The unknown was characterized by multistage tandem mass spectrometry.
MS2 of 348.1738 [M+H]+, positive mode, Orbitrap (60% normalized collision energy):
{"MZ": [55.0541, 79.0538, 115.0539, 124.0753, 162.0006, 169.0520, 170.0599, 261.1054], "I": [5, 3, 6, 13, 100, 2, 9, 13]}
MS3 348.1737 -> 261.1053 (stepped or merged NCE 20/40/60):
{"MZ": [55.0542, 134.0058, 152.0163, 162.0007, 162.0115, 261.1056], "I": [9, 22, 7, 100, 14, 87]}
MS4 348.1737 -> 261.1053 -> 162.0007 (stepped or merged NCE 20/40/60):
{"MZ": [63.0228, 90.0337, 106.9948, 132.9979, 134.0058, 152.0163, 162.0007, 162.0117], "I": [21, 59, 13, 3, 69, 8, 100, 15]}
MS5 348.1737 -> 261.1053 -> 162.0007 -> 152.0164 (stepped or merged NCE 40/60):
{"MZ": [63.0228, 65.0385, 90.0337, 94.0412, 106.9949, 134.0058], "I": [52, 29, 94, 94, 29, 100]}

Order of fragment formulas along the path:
C18H26N3O2S+ -(C4H9NO)-> C14H17N2OS+ -(C6H13N)-> C8H4NOS+
- Determine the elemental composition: C18H25N3O2S
- Inferred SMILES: N(C(=O)C(C)C)C(=S)Nc1ccc(C(=O)N2CCCCCC2)cc1
